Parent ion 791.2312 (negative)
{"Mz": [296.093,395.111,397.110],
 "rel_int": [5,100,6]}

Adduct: [2M-H]-
Neutral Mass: 396.1187
Formula: C18H22ClFN4OS
Instrument: Bruker timsTOF Pro 2
Collision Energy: 20/40/60 eV combined
Ccs: 271.2
